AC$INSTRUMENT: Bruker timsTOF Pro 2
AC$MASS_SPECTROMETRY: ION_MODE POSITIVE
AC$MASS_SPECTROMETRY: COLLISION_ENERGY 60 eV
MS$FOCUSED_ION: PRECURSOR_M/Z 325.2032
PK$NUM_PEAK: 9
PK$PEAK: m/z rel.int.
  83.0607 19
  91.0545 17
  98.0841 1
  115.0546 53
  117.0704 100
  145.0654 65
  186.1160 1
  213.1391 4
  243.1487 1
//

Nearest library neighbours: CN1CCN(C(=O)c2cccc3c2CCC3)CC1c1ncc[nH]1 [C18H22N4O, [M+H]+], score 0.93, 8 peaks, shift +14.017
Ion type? [M+H]+
What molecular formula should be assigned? C19H24N4O
Q: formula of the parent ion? C19H25N4O+
Structural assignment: c12c(cccc1C(=O)N1CCN(C)C(c3nccn3C)C1)CCC2
